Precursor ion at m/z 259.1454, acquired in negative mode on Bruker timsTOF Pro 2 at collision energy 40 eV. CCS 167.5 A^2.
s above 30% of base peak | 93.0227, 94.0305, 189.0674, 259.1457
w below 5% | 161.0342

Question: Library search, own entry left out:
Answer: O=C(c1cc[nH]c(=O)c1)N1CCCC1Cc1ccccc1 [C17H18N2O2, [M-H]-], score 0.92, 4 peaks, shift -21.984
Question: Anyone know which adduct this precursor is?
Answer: [M-H]-
Question: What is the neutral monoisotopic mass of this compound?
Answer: 260.1525
Question: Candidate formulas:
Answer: C15H20N2O2 (+0.8 ppm), C12H21FN2O3 (-3.6 ppm), C8H17FN8O (+6.7 ppm); 8 CHNOPSFCl formulas within 10 ppm
Question: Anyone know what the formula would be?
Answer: C15H20N2O2
Question: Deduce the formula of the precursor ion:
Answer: C15H19N2O2-
Question: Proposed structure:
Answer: O=C(c1cc(O)ccn1)N1CCCC1C1CCCC1
Question: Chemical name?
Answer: 2-(2-cyclopentylpyrrolidine-1-carbonyl)pyridin-4-ol
